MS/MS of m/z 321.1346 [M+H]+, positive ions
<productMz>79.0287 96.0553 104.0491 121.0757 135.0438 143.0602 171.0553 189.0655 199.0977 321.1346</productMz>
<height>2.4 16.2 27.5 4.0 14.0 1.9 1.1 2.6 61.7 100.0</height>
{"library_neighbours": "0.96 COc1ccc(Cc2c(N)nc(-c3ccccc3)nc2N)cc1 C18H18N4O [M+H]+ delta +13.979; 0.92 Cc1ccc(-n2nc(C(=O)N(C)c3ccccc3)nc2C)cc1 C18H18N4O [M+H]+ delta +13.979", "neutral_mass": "320.1273", "formula": "C18H16N4O2", "precursor_ion": "C18H17N4O2+", "smiles": "Nc1nc(-c2ccccc2)nc(N)c1Cc1ccc2c(c1)OCO2", "instrument": "Orbitrap ID-X", "collision_energy": "merged NCE 20/45/60"}
